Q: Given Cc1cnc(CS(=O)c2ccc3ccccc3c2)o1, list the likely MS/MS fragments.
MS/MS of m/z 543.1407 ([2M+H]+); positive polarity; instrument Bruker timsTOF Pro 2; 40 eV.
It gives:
{MZ=97.0525 | RelativeIntensity=100 | id=C5H7NO+; MZ=215.0531 | RelativeIntensity=13; MZ=254.0639 | RelativeIntensity=67 | id=C15H12NOS+; MZ=272.0746 | RelativeIntensity=69 | id=C15H14NO2S+}
